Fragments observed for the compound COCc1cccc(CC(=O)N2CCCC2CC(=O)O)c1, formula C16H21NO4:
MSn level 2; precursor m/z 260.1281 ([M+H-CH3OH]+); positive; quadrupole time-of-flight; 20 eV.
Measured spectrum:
- strong (30-100%): 260.129	128.072	131.050
- medium (5-30%): 105.071	110.061	218.118	70.066	82.066	232.134
- weak (0-5%): 200.107
